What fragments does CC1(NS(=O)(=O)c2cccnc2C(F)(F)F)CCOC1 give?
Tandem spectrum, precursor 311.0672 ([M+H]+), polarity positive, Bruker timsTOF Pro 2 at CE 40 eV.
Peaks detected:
76.019:4[C5H2N+] 96.025:15 103.030:95 123.036:27 143.042:5 166.991:14 186.998:100[C6H4FN2O2S+] 227.010:24[C6H6F3N2O2S+]
CCS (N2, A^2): 157.3
